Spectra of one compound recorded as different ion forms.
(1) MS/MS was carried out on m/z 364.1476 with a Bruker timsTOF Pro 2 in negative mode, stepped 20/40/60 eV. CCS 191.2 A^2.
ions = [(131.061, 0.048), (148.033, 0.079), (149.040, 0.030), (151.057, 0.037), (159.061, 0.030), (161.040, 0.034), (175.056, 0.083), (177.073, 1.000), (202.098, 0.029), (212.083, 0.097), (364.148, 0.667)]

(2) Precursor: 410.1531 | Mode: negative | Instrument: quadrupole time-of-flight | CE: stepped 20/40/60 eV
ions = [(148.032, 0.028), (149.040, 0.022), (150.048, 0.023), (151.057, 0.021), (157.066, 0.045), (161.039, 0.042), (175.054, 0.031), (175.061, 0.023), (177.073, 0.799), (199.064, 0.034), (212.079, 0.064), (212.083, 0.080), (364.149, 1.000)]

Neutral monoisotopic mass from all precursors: 365.1549 from 364.1476 as [M-H]-, 365.1549 from 410.1531 as [M+HCOO]-.
What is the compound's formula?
C21H20FN3O2
Which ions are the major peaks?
from the [M-H]- precursor, 212.083 C12H10N3O-, 177.073 C11H10FO-, 161.040 C10H6FO-, 151.057 C9H8FO-, 131.061 C8H7N2-
Annotated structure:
Cn1c(CNC(=O)C2CC23CCOc2ccc(F)cc23)nc2ccccc21
